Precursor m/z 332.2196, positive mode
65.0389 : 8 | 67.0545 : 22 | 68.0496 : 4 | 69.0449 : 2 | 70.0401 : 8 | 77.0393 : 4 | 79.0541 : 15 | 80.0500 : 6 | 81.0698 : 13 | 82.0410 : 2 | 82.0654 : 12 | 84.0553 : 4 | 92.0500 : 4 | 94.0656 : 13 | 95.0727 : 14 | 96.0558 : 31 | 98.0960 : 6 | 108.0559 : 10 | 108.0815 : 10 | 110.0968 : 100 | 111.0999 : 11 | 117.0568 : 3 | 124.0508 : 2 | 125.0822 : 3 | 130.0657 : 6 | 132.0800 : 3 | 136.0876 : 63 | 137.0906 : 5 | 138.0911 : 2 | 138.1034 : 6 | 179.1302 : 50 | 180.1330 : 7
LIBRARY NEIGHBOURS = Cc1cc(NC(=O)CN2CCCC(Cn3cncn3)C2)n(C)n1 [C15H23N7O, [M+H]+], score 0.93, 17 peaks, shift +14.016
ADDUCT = [M+H]+
NEUTRAL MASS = 331.2121
CANDIDATE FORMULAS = C18H28F3NO (+0.1 ppm), C16H25N7O (+0.8 ppm), C11H25F4N7 (+4.7 ppm), C16H30FN3OS (+8.9 ppm); 16 CHNOPSFCl formulas within 10 ppm
FORMULA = C16H25N7O
FRAGMENTS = 179.1302 C9H15N4+; 136.0876 C7H10N3+; 110.0968 C7H12N+
RDBE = 8
SMILES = CC(C)n1nccc1NC(=O)CN1CCCC(Cn2cncn2)C1
NAME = N-[1-(propan-2-yl)-1H-pyrazol-5-yl]-2-{3-[(1H-1,2,4-triazol-1-yl)methyl]piperidin-1-yl}acetamide
INSTRUMENT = Bruker timsTOF Pro 2
COLLISION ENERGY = 60 eV
CCS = 181.6
